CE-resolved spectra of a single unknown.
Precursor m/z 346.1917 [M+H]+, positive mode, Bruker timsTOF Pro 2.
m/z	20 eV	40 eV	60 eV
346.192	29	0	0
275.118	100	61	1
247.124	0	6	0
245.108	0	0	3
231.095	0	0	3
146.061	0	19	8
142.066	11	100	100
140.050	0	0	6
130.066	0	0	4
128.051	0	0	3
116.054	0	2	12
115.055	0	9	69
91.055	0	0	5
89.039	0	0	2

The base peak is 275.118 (C18H15N2O+) when the collision energy is low and 142.066 (C10H8N+) when it is high.
MolecularFormula: C22H23N3O. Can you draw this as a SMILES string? Cc1cccc(NCc2cnc3ccccc3c2)c1C(=O)N1CCCC1. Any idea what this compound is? 3-methyl-2-(pyrrolidine-1-carbonyl)-N-[(quinolin-3-yl)methyl]aniline.
